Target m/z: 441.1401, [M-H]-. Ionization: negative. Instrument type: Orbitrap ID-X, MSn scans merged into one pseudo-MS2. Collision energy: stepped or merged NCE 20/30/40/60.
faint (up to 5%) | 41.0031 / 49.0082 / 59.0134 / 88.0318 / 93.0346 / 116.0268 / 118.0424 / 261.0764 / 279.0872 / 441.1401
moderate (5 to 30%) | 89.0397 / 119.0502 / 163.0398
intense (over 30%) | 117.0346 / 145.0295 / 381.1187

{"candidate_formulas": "C20H26O11 (-0.3 ppm), C15H23N8O6P (-1.0 ppm), C17H26F3N2O6P (-1.5 ppm), C12H30ClF2N6O3PS (-4.6 ppm); 120 CHNOPSFCl formulas within 5 ppm", "formula": "C20H26O11", "fragments": "381.1187 C18H21O9-; 163.0398 C9H7O3-; 145.0295 C9H5O2-; 119.0502 C8H7O-; 117.0346 C8H5O-", "diagnostic_ions": "163.0398 = coumarate", "smiles": "CC(=O)OCC(COC(=O)C=Cc1ccc(O)cc1)OC1OC(CO)C(O)C(O)C1O", "name": "Regaloside B", "reported_from": "Lilium regale, Lilium mackliniae, Lilium brownii, among others"}
